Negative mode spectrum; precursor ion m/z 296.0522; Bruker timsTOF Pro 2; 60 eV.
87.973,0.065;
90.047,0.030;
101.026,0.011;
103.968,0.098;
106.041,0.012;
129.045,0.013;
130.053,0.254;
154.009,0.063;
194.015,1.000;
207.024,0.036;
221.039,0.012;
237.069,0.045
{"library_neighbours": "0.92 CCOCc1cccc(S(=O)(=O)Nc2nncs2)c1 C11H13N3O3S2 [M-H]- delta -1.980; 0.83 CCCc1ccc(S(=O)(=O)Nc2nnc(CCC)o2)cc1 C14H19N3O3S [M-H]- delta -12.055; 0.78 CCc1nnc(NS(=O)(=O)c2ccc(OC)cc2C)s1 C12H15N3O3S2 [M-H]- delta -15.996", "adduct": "[M-H]-", "formula": "C12H15N3O2S2", "name": "4-(2-methylpropyl)-N-(1,3,4-thiadiazol-2-yl)benzene-1-sulfonamide", "smiles": "CC(C)Cc1ccc(S(=O)(=O)Nc2nncs2)cc1"}
